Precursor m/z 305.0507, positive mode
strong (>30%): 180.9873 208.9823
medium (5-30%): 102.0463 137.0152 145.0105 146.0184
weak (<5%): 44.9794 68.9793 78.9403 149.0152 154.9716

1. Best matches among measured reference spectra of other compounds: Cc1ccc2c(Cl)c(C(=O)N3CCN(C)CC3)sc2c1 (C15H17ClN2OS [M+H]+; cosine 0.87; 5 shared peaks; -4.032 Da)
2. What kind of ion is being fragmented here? [M+H]+
3. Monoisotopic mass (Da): 304.0437
4. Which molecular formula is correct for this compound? C15H13ClN2OS
5. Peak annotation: 208.9823 C10H6ClOS+, 180.9873 C9H6ClS+, 146.0184 C9H6S+, 145.0105 C9H5S+
6. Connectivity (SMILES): Cc1cc(C)nn1C(=O)c1sc2cc(C)ccc2c1Cl
7. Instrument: Orbitrap ID-X, MSn scans merged into one pseudo-MS2
8. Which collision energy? stepped or merged NCE 15/20/40/60
